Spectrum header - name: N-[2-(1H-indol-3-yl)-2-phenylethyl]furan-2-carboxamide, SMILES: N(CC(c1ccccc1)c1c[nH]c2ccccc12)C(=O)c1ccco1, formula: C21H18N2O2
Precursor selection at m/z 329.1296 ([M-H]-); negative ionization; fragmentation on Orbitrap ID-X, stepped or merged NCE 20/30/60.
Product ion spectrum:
strong (>30%): 329.1278 110.0237 41.9979
medium (5-30%): 205.0879 220.0751 132.0442
weak (<5%): 206.0957 128.0495
